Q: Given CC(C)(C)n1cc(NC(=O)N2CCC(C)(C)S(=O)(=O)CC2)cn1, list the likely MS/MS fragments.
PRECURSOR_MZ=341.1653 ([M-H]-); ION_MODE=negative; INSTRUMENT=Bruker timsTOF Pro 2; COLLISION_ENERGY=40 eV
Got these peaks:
176.075 100 C7H14NO2S-
63.963 61 O2S-
90.986 41 C2H3O2S-
CCS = 187.8
